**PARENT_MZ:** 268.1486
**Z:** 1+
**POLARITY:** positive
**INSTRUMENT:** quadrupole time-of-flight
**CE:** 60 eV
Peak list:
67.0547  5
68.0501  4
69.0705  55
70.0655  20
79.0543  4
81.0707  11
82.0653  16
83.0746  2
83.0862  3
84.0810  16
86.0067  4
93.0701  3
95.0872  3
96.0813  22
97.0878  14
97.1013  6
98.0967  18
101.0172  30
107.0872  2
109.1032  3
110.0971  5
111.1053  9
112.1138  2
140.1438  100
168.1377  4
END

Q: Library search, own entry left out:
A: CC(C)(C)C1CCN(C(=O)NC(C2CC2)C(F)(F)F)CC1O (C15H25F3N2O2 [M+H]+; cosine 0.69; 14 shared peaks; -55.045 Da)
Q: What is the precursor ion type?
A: [M+H]+
Q: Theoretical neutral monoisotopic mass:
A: 267.1405
Q: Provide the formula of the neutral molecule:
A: C13H21N3OS
Q: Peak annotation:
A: 140.1438 C9H18N+; 101.0172 C3H5N2S+; 96.0813 C6H10N+; 70.0655 C4H8N+; 69.0705 C5H9+
Q: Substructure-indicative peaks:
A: 84.0810 = tetrahydropyridinium (piperidine type)
Q: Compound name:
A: 2-(3-ethyl-3-methylpiperidin-1-yl)-N-(1,3-thiazol-2-yl)acetamide
Q: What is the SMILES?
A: CCC1(C)CCCN(CC(=O)Nc2nccs2)C1
